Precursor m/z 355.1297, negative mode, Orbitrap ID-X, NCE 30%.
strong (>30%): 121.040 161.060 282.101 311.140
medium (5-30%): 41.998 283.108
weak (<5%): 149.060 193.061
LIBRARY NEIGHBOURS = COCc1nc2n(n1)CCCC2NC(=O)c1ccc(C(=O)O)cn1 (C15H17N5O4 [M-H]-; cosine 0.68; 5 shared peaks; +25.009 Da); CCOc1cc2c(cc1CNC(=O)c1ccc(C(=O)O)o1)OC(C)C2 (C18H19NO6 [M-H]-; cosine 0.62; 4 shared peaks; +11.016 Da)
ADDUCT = [M-H]-
FORMULA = C19H20N2O5
FRAGMENTS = 311.140 C18H19N2O3-; 283.108 C16H15N2O3-; 282.101 C16H14N2O3-; 161.060 C10H9O2-; 121.040 C6H5N2O-
DIAGNOSTIC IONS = 41.998 = cyanate
SMILES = CCOc1cc2c(cc1CNC(=O)c1cccc(C(=O)O)n1)OC(C)C2
